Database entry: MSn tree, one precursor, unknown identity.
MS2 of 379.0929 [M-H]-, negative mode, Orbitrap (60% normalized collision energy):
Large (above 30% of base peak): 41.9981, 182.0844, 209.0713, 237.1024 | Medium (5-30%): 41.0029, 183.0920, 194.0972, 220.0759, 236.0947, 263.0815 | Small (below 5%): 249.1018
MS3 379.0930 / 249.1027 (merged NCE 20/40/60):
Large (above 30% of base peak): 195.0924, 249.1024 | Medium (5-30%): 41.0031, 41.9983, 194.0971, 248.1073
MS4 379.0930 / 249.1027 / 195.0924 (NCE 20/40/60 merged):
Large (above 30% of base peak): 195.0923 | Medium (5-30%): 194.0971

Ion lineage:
C20H15N2O6-, minus C4H2O5 gives C16H13N2O-, minus C3H2O gives C13H11N2-
Formula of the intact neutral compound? C20H16N2O6
Structure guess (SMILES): O=C(O)C=CC(=O)Nc1ccc(-c2ccc(NC(=O)C=CC(=O)O)cc2)cc1
